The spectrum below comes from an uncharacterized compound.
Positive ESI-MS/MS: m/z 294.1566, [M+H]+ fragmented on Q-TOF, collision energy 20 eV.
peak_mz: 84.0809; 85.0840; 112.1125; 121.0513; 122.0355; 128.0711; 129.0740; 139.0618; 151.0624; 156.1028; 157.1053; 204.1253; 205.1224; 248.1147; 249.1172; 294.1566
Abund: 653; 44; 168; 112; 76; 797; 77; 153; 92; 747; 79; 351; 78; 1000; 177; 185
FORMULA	C13H19N5O3
SMILES	CCOC(=O)N1CCC(NC(=O)c2nccnc2N)CC1
